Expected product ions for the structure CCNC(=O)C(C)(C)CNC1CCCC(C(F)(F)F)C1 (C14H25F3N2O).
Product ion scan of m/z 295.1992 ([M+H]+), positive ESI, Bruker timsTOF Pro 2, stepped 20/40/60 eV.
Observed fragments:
m/z | I
88.076 | 6
98.097 | 7
109.045 | 6
111.061 | 10
116.107 | 37
131.067 | 12
180.100 | 55
295.201 | 100
